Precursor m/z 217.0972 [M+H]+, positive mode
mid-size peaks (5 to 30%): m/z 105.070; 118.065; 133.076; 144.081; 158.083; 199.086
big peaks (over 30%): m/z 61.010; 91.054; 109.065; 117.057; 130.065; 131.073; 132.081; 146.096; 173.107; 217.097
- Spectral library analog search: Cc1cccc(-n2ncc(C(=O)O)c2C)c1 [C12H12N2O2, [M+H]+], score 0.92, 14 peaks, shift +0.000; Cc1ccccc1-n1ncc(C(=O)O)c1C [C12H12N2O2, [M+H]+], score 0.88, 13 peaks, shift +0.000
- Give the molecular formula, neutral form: C12H12N2O2
- For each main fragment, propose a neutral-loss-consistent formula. 173.107 C11H13N2+, 133.076 C8H9N2+, 130.065 C9H8N+
- Name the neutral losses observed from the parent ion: CO2 (carbon dioxide) to 173.107
- Which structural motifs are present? carboxylic acid, benzene ring, pyrazole
- Tentative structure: Cn1nc(C2CC2C(=O)O)c2ccccc21
- Instrument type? Orbitrap ID-X
- Which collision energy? NCE 45%
